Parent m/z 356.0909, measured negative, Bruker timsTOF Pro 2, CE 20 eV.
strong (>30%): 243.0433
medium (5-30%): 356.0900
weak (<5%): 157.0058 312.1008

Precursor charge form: [M-H]-. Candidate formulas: C16H20ClNO6 (+0.7 ppm), C17H16ClN5O2 (-3.0 ppm), C13H19F3NO5P (+8.1 ppm); 101 CHNOPSFCl formulas within 10 ppm. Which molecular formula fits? C16H20ClNO6. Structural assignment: CCCOc1c(Cl)cc(C(=O)N2CCOCC2C(=O)O)cc1OC.
